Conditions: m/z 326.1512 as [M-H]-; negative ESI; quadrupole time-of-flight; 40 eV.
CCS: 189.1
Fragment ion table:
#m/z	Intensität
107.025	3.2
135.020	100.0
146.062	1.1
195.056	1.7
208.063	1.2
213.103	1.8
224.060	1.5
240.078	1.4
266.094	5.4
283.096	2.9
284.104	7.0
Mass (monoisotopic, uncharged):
327.1583
Best-matching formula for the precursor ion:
C18H20N3O3-
Assigned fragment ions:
284.104 C15H14N3O3-; 266.094 C15H12N3O2-; 135.020 C6H3N2O2-
Which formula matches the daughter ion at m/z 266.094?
C15H12N3O2-
Observed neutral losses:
C3H6 (propene) to 284.104
Chemical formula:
C18H21N3O3
Count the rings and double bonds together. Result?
10
Which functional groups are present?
amide, benzene ring, pyridine
In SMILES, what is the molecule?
CC(=O)NCc1ccc(C(=O)Nc2ncccc2OC(C)C)cc1
